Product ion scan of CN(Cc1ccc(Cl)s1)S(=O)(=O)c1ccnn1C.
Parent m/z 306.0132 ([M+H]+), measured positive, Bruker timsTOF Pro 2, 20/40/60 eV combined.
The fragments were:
130.9720; 100
306.0139; 39
270.0366; 36
174.0335; 23
145.0069; 12
82.0531; 10
117.0219; 10
81.0453; 7
87.0001; 6
78.9411; 4
97.0402; 4
83.0608; 3
125.0299; 3
188.0497; 3
94.9951; 3
124.0221; 3
Collision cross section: 160.6
